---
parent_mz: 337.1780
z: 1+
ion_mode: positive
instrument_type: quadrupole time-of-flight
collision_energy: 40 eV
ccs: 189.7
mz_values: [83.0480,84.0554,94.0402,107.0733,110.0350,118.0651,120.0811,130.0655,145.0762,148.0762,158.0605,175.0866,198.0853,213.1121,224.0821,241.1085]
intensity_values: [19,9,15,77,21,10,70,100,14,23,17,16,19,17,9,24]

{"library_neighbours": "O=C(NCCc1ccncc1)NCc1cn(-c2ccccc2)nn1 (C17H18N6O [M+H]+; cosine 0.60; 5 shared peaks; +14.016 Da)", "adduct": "[M+H]+", "formula": "C18H20N6O", "smiles": "Cc1cccc(-n2cc(C(=O)Nc3ccnn3C3CCCC3)nn2)c1"}
